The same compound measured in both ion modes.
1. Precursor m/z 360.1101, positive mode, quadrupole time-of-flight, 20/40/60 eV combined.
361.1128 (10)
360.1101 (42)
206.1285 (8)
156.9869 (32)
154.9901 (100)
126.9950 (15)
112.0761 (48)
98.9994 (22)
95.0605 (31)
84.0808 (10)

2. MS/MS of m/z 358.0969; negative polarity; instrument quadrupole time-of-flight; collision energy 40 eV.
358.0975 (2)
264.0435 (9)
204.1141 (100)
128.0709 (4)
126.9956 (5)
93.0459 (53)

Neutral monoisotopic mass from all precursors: 359.1028 from 360.1101 as [M+H]+, 359.1042 from 358.0969 as [M-H]-.
formula	C18H18ClN3O3
fragments	from the [M+H]+ precursor, 154.9901 C7H4ClO2+; 126.9950 C6H4ClO+; 112.0761 C6H10NO+; 98.9994 C5H4Cl+; 95.0605 C5H7N2+
smiles	O=C(Nc1ccccn1)C1CCN(C(=O)c2ccc(O)c(Cl)c2)CC1
